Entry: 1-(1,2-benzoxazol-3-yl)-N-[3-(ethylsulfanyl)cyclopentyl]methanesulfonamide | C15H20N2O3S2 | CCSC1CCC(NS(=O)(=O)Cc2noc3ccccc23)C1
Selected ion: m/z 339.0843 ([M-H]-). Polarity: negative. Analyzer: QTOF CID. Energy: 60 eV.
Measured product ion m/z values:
118.031 : 100 "C7H4NO-"
63.964 : 16 "O2S-"
93.034 : 14
106.043 : 10
132.045 : 5 "C8H6NO-"
64.972 : 4 "HO2S-"
Collision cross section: 177.0
